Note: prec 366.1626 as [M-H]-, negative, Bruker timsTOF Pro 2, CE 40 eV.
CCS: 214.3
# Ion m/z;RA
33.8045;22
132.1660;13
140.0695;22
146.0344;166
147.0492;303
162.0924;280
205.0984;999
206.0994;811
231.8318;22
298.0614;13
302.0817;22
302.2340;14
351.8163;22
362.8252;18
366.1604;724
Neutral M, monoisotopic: 367.1696
Top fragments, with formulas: 205.0984 C11H13N2O2-, 162.0924 C10H12NO-, 147.0492 C9H6FN-
The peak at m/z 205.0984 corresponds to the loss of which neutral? C10H8FN
What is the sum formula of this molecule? C21H22FN3O2
SMILES: c1(C(=O)NCCc2c[nH]c3cc(F)ccc23)ccc(N2CCOCC2)cc1
